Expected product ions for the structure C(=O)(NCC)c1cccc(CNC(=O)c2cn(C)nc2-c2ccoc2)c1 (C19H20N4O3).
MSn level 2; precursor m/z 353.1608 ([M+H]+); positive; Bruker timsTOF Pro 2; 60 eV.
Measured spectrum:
147.0559/100% 175.0511/72% 91.0552/71% 119.0499/38% 119.0610/19%
92.0502/9% 167.0733/7% 134.0238/5%
